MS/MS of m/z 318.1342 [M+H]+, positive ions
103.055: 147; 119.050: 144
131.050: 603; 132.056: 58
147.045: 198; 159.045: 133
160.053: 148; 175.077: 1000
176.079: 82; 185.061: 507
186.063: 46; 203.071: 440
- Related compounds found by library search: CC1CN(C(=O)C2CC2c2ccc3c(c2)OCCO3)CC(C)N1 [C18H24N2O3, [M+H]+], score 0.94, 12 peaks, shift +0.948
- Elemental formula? C17H19NO5
- Report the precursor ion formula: C17H20NO5+
- Main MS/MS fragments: 203.071 C12H11O3+; 185.061 C12H9O2+; 175.077 C11H11O2+; 160.053 C10H8O2+; 147.045 C9H7O2+; 131.050 C9H7O+; 119.050 C8H7O+; 103.055 C8H7+
- Top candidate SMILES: OC(=O)C1CCCN1C(=O)C1CC1c1ccc2c(c1)OCCO2
- MS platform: Bruker timsTOF Pro 2
- CE: 40 eV
- Collision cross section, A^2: 177.7
